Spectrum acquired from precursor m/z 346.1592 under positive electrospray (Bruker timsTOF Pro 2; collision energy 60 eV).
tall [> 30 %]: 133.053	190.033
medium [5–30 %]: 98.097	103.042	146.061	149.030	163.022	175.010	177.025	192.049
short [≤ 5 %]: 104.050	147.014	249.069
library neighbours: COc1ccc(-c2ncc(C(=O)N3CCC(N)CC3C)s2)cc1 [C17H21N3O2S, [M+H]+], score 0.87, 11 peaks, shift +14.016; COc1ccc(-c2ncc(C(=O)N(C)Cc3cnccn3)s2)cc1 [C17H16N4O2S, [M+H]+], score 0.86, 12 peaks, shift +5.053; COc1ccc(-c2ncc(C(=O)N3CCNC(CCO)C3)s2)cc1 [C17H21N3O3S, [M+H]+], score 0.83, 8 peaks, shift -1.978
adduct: [M+H]+
neutral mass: 345.1511
candidate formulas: C13H18F3N7O (-1.6 ppm), C18H23N3O2S (+2.4 ppm), C11H28N3O5PS (+9.3 ppm); 58 CHNOPSFCl formulas within 10 ppm
formula: C18H23N3O2S
rdbe: 9
smiles: COc1ccc(-c2ncc(C(=O)N(C)C3CCNCC3C)s2)cc1
